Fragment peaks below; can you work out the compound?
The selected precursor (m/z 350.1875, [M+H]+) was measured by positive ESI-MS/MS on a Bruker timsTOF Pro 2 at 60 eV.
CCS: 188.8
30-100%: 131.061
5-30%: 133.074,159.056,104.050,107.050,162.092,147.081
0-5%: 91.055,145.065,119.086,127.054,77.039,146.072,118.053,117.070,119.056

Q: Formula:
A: C21H23N3O2
Q: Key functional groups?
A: amide; benzene ring; pyridine; pyrrolidine
Q: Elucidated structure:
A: CCOc1ccc(C2CCCN2C(=O)Cc2c[nH]c3ncccc23)cc1
Q: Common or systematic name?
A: 1-[2-(4-ethoxyphenyl)pyrrolidin-1-yl]-2-{1H-pyrrolo[2,3-b]pyridin-3-yl}ethan-1-one
